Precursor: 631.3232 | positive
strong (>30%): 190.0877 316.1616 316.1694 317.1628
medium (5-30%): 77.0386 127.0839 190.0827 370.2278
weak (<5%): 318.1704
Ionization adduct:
[2M+H]+
What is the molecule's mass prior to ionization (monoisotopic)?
315.1583
Elemental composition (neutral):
C17H21N3O3
Identify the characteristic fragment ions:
77.0386 = phenyl
Any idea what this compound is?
N-(3,5-dimethyl-1,2-oxazol-4-yl)-2-[(3,5-dimethylphenyl)formamido]-N-methylacetamide
What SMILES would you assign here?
Cc1cc(C)cc(C(=O)NCC(=O)N(C)c2c(C)noc2C)c1
Instrument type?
Bruker timsTOF Pro 2
Energy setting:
20 eV
